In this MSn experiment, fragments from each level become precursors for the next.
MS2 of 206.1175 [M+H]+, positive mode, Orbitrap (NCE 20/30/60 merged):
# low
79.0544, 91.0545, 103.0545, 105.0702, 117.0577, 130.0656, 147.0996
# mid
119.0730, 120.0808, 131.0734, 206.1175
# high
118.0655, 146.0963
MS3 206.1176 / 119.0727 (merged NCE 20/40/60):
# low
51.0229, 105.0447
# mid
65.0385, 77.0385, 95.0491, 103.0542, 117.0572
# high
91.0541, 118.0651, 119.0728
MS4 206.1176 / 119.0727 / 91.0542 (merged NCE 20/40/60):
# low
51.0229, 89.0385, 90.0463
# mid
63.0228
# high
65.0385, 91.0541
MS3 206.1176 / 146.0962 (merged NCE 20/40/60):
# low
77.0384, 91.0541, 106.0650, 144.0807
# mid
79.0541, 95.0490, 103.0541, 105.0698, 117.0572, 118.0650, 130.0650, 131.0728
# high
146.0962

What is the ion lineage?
C12H16NO2+, minus C4H7O2 gives C8H9N+, minus CH2N gives C7H7+
C12H16NO2+, minus C2H4O2 gives C10H12N+
FORMULA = C12H15NO2
SMILES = CC(CC(=O)O)N1CCc2ccccc21
NAME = 3-(2,3-dihydro-1H-indol-1-yl)butanoic acid
